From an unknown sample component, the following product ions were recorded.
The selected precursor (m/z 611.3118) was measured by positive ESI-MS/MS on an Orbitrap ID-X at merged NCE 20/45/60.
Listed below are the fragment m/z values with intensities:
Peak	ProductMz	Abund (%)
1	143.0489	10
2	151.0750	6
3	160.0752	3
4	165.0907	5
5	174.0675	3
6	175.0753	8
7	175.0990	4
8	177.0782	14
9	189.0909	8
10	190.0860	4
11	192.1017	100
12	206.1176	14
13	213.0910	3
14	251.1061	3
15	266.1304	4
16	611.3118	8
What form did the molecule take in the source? [M+H]+
Which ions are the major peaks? 206.1176 C12H16NO2+, 192.1017 C11H14NO2+, 177.0782 C10H11NO2+
Which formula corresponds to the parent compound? C37H42N2O6
Double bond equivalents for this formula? 18
Structural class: Isoquinolines and derivatives / Benzylisoquinolines
Suggested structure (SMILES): COc1cc2c(cc1O)C(Cc1ccc(O)c(Oc3ccc(CC4c5cc(OC)c(OC)cc5CCN4C)cc3)c1)N(C)CC2
Which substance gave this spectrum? Daurisoline
